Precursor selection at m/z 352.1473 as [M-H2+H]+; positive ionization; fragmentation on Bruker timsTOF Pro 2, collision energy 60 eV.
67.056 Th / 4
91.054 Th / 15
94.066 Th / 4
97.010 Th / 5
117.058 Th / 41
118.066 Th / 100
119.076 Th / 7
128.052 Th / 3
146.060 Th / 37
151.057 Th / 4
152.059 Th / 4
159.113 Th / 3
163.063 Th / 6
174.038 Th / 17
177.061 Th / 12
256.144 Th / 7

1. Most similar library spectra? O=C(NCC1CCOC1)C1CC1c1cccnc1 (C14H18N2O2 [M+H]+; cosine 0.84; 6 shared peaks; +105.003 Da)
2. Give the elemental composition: C20H23N3OS
3. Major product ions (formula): 177.061 C10H11NS+; 174.038 C10H8NS+; 151.057 C9H11S+; 146.060 C9H8NO+; 118.066 C8H8N+; 117.058 C8H7N+; 94.066 C6H8N+; 67.056 C5H7+
4. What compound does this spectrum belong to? 3-(3-{4H,5H,6H-cyclopenta[d][1,3]thiazol-2-yl}piperidine-1-carbonyl)-5-cyclopropylpyridine
5. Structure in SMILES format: C1CCN(C(=O)c2cncc(C3CC3)c2)CC1c1nc2c(s1)CCC2
